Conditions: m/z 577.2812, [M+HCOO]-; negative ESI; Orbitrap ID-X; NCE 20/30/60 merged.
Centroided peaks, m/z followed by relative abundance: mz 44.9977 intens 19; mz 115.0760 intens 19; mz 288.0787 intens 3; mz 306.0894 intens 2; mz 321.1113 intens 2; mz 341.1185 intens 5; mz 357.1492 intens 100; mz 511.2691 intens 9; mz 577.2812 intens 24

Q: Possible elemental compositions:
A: C30H41FO7 (-1.2 ppm), C17H39F6N8O2P (-1.5 ppm), C27H36N10S (-2.8 ppm), C18H39ClF2N10O4 (+3.3 ppm), C16H38F6N10OS (-4.7 ppm); 123 CHNOPSFCl formulas within 5 ppm
Q: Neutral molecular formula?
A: C30H41FO7
Q: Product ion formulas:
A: 511.2691 C30H39O7-; 115.0760 C6H11O2-; 44.9977 CHO2-
Q: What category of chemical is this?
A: Lipids and lipid-like molecules > Steroids and steroid derivatives > Pregnane steroids
Q: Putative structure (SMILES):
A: CC(C)(C)CC(=O)OCC(=O)C12OC(C)(C)OC1CC1C3CCC4=CC(=O)C=CC4(C)C3(F)C(O)CC12C
Q: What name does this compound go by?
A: Triamcinolone hexacetonide
